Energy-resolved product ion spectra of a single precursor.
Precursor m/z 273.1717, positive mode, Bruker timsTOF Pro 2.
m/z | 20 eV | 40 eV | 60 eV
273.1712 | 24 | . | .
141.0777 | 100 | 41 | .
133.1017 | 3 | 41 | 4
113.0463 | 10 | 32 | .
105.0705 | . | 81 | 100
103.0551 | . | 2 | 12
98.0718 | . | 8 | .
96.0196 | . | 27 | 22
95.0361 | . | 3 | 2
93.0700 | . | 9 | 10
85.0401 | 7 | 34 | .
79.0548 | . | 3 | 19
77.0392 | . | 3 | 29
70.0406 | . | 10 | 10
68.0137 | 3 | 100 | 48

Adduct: [M+H]+
Fragments: 141.0777 C5H9N4O+, 133.1017 C10H13+, 113.0463 C3H5N4O+, 96.0196 C3H2N3O+, 93.0700 C7H9+, 79.0548 C6H7+, 77.0392 C6H5+, 70.0406 C2H4N3+
Formula: C15H20N4O
Smiles: CCn1nncc1C(=O)NC(C)(C)c1cccc(C)c1
